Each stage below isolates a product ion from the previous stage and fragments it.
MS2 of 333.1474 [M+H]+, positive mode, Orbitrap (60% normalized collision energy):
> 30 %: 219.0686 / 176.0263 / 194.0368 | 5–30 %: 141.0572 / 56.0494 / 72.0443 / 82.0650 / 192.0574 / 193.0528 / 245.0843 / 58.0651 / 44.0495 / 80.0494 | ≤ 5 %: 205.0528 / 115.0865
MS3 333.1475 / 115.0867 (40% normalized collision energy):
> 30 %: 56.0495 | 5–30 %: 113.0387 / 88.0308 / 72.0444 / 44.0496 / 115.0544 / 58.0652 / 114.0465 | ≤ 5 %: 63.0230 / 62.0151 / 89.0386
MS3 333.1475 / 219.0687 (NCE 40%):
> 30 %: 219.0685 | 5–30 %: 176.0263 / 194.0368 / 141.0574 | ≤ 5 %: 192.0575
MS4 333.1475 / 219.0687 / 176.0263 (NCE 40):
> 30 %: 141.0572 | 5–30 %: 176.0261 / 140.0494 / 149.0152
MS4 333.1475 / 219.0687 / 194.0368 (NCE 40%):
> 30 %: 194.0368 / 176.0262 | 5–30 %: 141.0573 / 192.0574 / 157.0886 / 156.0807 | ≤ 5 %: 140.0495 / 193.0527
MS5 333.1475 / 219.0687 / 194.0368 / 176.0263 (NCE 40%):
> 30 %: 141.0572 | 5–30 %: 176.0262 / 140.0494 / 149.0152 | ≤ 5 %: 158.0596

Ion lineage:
C17H22ClN4O+, minus C12H11ClN2 gives C5H11N2O+
C17H22ClN4O+, minus C5H10N2O gives C12H12ClN2+, minus C2H5N gives C10H7ClN+
Formula: C17H21ClN4O
Smiles: CNC(=O)CN1CCN(c2ccc3ccc(Cl)c(C)c3n2)CC1
